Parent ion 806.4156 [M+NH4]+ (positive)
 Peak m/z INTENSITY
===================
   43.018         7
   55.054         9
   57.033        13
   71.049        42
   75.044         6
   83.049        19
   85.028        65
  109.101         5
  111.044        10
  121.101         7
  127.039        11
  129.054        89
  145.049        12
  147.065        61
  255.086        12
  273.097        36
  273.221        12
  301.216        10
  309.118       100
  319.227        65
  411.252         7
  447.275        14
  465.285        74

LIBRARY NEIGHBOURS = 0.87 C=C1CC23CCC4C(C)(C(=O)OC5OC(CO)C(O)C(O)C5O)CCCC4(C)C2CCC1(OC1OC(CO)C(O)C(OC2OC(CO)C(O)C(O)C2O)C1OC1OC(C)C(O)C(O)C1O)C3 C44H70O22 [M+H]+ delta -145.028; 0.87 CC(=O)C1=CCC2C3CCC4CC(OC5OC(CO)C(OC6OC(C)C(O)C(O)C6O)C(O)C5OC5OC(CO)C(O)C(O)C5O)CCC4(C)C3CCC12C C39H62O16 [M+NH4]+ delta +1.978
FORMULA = C38H60O17
CLASS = Prenol lipids
GROUPS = ester; alcohol; glycoside
SMILES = C=C1CC23CCC4C(C)(C(=O)OC5OC(CO)C(O)C(O)C5O)CCCC4(C)C2CCC1(OC1OC(CO)C(O)C(O)C1OC1OC(C)C(O)C(O)C1O)C3
NAME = Dulcoside A
MAIN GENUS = Stevia
INSTRUMENT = Orbitrap ID-X, MSn scans merged into one pseudo-MS2
COLLISION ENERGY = merged NCE 15/20/40/60
